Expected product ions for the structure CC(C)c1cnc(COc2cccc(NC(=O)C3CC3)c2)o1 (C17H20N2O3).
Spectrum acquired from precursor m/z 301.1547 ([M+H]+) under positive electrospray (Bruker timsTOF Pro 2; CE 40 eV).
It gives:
m/z: 67.042 68.050 69.070 77.039 79.055 80.050 81.058 82.065 83.050 84.045 94.065 96.081 97.065 110.060 122.061 124.076 136.039 150.091 178.086 233.129
rel_int: 3 10 3 8 19 14 21 57 2 3 27 44 4 28 7 100 3 2 4 3
ann: [C4H5N+] [C4H6N+] - [C6H5+] [C6H7+] [C5H6N+] [C5H7N+] [C5H8N+] - [C4H6NO+] [C6H8N+] [C6H10N+] - [C6H8NO+] [C7H8NO+] [C7H10NO+] [C7H6NO2+] [C9H12NO+] [C10H12NO2+] [C13H17N2O2+]
